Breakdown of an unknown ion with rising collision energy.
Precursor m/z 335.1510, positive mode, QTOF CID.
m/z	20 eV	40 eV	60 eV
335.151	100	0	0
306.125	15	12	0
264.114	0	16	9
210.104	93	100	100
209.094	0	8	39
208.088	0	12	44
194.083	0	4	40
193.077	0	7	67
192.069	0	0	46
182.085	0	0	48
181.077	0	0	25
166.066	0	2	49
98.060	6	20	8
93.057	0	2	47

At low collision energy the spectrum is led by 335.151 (C19H19N4O2+); at high energy, 210.104 (C13H12N3+) takes over.
- Ionized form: [M+H]+
- Annotated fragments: 306.125 C18H16N3O2+, 264.114 C16H14N3O+, 210.104 C13H12N3+, 208.088 C13H10N3+, 194.083 C13H10N2+, 193.077 C13H9N2+, 192.069 C13H8N2+, 98.060 C5H8NO+
- Molecular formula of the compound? C19H18N4O2
- Write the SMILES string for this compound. O=C1CCC(C(=O)Nc2ccc(-n3ncc4ccccc43)cc2)CN1
